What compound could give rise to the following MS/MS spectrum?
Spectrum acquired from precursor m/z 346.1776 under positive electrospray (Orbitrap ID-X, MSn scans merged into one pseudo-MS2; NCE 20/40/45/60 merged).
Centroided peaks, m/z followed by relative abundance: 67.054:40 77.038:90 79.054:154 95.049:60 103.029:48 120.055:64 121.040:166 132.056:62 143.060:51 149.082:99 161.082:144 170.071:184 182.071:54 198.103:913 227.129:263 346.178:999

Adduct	[M+H]+
Precursor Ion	C19H20N7+
Fragments	227.129 C13H15N4+; 198.103 C12H12N3+; 170.071 C10H8N3+; 161.082 C8H9N4+; 149.082 C7H9N4+; 120.055 C6H6N3+; 79.054 C6H7+; 77.038 C6H5+
Formula	C19H19N7
Groups	nitrile, pyridine, pyrrolidine, imidazole
Smiles	Cn1c(N2CCC3CN(c4ccc(C#N)cn4)CC32)nc2cccnc21
Name	6-(1-{3-methyl-3H-imidazo[4,5-b]pyridin-2-yl}-octahydropyrrolo[2,3-c]pyrrol-5-yl)pyridine-3-carbonitrile
